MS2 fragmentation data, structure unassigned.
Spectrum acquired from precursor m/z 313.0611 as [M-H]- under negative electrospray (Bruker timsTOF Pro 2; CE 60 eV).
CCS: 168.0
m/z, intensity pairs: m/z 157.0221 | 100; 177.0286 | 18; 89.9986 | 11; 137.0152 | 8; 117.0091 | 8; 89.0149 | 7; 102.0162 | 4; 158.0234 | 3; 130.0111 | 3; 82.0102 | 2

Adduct [M-H]- -> M = 313.0611 + 1.0073 = 314.0684 Da
Only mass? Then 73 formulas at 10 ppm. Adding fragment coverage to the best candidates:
C7H10F4N8S -0.5 ppm, 100%
C9H8F2N8O3 -1.2 ppm, 100%
C14H10F4N2O2 +1.7 ppm, 100%
Coverage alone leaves C14H10F4N2O2 and C7H10F4N8S tied. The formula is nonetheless C14H10F4N2O2 (+1.7 ppm, RDBE 9).
How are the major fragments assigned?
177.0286 C6H4F3N2O-, loss of C8H5FO
157.0221 C6H3F2N2O-, loss of C8H6F2O
137.0152 C6H2FN2O-, loss of C8H7F3O
117.0091 C6HN2O-, loss of C8H8F4O
89.9986 C5NO-, loss of C9H9F4NO
Fragment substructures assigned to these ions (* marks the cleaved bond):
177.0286 *Nc1cc(C(F)(F)F)c[nH]c1=O
89.9986 *c1c[nH]c(=O)c(*)c1
Identity: 2-(4-fluorophenyl)-N-[2-oxo-5-(trifluoromethyl)-1,2-dihydropyridin-3-yl]acetamide, C14H10F4N2O2, structure O=C(Cc1ccc(F)cc1)Nc1cc(C(F)(F)F)c[nH]c1=O.
